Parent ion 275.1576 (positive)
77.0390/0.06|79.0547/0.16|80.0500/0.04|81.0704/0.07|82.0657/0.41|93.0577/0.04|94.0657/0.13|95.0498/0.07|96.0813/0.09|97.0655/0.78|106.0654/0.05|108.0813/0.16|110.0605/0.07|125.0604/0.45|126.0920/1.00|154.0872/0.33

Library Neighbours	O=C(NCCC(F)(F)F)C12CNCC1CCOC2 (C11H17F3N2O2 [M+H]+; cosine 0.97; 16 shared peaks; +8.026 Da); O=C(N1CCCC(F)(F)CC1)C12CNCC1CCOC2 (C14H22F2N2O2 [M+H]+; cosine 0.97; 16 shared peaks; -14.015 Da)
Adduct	[M+H]+
Candidate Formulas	C14H24FO2P (+1.9 ppm), C13H20F2N2O2 (+3.8 ppm), C18H23Cl (+5.5 ppm); 15 CHNOPSFCl formulas within 10 ppm
Formula	C13H20F2N2O2
Groups	amide, secondary amine, piperidine, pyrrolidine
Smiles	O=C(N1CCCC(F)(F)C1)C12CNCC1CCOC2
Instrument	Bruker timsTOF Pro 2
Collision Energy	40 eV
Ccs	159.1
